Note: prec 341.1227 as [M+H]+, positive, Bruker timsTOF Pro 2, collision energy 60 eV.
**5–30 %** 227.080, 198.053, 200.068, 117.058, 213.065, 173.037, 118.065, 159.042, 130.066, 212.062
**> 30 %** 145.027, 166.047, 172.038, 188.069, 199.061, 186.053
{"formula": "C15H15F3N4O2", "smiles": "Cc1nc(C(=O)N2CCN(c3cccc(C(F)(F)F)c3)CC2)no1"}
